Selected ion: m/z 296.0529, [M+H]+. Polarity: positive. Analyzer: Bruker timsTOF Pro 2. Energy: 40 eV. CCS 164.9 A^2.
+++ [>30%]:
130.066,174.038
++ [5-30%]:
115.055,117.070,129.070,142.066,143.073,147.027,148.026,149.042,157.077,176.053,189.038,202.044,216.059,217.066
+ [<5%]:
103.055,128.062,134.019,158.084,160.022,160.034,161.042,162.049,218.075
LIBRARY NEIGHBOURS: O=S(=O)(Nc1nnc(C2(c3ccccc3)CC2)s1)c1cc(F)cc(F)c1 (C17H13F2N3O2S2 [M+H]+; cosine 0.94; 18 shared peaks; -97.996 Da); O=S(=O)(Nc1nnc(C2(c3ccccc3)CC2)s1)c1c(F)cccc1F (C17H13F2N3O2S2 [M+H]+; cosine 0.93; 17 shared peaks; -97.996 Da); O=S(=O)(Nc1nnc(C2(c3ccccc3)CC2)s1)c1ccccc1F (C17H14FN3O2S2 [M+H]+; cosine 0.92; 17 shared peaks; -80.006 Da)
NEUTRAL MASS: 295.0449
FORMULA: C12H13N3O2S2
SMILES: CS(=O)(=O)Nc1nnc(C2(c3ccccc3)CC2)s1
